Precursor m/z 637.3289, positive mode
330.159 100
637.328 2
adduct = [2M+Na]+
neutral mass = 307.1696
formula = C16H22FN3O2
precursor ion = C32H44F2N6NaO4+
fragments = 330.159 C16H22FN3NaO2+
instrument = Bruker timsTOF Pro 2
collision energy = 20/40/60 eV combined
ccs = 259.4
